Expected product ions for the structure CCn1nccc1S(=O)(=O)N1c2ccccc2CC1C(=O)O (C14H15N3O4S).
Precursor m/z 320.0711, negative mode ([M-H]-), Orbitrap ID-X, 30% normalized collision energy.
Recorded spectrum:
strong (>30%): 159.023 67.030
medium (5-30%): 95.061
